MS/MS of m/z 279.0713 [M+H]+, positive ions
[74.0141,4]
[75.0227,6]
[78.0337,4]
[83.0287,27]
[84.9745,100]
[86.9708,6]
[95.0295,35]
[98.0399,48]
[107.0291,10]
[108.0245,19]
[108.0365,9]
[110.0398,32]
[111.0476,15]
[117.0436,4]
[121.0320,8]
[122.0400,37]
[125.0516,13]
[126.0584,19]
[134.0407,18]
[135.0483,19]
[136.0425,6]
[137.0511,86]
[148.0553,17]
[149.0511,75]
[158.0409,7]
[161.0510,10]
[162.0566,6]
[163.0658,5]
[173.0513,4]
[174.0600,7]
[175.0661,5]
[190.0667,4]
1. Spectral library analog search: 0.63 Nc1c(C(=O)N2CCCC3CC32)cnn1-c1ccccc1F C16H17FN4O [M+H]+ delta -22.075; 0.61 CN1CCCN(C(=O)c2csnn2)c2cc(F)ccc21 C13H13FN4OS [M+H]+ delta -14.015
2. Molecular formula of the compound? C12H11FN4OS
3. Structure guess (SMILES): c1(F)ccc(NC(=O)c2csnn2)c(NC2CC2)c1
4. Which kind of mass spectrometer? Bruker timsTOF Pro 2
5. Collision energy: 60 eV
6. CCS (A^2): 158.7
